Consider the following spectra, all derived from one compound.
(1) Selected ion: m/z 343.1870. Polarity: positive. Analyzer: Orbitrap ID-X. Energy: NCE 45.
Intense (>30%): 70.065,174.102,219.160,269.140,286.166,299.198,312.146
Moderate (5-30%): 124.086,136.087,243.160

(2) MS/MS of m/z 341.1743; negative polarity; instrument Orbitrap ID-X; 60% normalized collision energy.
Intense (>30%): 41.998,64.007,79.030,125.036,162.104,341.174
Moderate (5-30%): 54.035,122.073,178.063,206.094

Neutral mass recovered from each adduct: 342.1797 from 343.1870 as [M+H]+; 342.1816 from 341.1743 as [M-H]-.
Neutral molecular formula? C17H22N6O2
Propose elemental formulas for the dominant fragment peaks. from the [M+H]+ precursor, 312.146 C16H18N5O2+, 299.198 C16H23N6+, 219.160 C12H19N4+, 174.102 C10H12N3+, 70.065 C4H8N+
Output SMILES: Cc1ncnc(N2CC3CN(c4cc(=O)n(C)c(=O)[nH]4)CC3C2)c1C
